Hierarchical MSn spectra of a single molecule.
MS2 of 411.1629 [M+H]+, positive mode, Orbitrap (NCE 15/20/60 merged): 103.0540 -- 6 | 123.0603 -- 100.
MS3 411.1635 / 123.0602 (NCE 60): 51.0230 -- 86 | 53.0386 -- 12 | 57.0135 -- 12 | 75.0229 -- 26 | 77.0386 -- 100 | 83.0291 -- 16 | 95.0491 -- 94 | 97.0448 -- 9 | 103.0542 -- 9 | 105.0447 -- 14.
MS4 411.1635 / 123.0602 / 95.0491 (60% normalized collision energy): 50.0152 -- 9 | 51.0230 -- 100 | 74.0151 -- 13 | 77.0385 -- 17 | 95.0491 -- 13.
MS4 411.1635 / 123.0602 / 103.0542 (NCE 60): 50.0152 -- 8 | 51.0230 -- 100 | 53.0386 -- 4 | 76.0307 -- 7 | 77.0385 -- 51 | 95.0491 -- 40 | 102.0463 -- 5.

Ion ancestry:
C22H21F2N4O2+, minus C14H13FN4O2 gives C8H8F+, minus FH gives C8H7+
Deduce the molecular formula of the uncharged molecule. C22H20F2N4O2. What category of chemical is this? Pyrimidines and pyrimidine derivatives. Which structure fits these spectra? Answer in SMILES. C(NC(=O)c1cc(C(=O)NCc2ccc(F)c(C)c2)ncn1)c1ccc(F)c(C)c1.
